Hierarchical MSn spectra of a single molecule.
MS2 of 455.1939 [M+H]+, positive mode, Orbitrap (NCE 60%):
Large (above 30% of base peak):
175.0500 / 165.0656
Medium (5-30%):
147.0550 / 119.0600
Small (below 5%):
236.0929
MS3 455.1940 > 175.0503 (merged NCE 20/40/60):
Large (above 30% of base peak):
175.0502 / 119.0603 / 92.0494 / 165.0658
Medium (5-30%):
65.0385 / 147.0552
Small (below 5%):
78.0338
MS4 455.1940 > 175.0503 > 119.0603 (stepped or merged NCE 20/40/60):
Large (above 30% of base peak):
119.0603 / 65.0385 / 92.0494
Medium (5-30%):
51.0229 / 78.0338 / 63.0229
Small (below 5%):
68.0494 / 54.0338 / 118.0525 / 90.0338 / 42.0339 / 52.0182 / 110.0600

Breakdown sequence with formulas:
C24H23N8O2+ -(C15H16N6)-> C9H7N2O2+ -(C2O2)-> C7H7N2+
FORMULA	C24H22N8O2
SMILES	Cn1c(=O)[nH]c2ccc(C(=O)NCCC3CN(c4ncnc5[nH]ncc45)c4ccccc43)cc21
